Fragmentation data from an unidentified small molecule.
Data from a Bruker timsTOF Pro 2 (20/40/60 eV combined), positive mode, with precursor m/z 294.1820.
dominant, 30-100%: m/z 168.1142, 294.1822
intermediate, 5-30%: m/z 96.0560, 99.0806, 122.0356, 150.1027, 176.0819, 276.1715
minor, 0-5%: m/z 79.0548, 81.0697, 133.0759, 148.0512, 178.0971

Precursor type [M+H]+; M(neutral) = 294.1820 - 1.0073 = 293.1747 Da.
Considering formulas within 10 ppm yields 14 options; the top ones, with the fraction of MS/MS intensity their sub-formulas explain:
C8H23N9OS +0.3 ppm, 75%
C15H23N3O3 +2.7 ppm, 100%
C13H28NO4P -3.0 ppm, 98%
C8H20FN9O2 +7.9 ppm, 89%
Most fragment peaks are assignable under C15H23N3O3, so it is kept (+2.7 ppm, RDBE 6).
Can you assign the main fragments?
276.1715 C15H22N3O2+, loss of water (H2O)
168.1142 C8H14N3O+, loss of C7H10O2
150.1027 C8H12N3+, loss of C7H12O3
99.0806 C6H11O+, loss of C9H13N3O2
96.0560 C4H6N3+, loss of C11H18O3
Structural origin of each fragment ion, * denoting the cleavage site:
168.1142 *Nc1cc(C2CCCOC2)[nH]n1
99.0806 *C1OC(C)CC1C
It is 3,5-dimethyl-N-[5-(oxan-3-yl)-1H-pyrazol-3-yl]oxolane-2-carboxamide, C15H23N3O3; SMILES string CC1CC(C)C(C(=O)Nc2cc(C3CCCOC3)[nH]n2)O1.
